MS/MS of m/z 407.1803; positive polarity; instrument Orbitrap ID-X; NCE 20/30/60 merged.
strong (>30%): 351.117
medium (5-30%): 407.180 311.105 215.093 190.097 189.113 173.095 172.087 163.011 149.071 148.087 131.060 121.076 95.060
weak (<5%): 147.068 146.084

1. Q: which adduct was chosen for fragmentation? [M+H]+
2. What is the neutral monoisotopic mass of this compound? 406.1729
3. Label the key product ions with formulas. 351.117 C15H14F3N6O+; 149.071 C8H9N2O+; 95.060 C5H7N2+
4. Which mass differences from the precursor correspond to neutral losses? C4H8 (butene) to 351.117
5. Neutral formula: C19H21F3N6O
6. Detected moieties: amide; pyridine; pyrazole; trifluoromethyl
7. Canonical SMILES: Cc1cc(C)n(-c2ccc(NC(=O)c3cnn(C(C)(C)C)c3C(F)(F)F)cn2)n1
